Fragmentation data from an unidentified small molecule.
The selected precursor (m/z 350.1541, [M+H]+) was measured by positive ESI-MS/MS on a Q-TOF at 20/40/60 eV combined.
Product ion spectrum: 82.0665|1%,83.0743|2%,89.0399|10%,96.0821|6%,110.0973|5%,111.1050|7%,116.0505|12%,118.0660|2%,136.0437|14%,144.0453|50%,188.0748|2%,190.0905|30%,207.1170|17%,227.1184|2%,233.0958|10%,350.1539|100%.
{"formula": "C17H23N3O3S", "smiles": "CS(=O)(=O)CCN1CCC(NC(=O)c2cc3ccccc3[nH]2)CC1"}
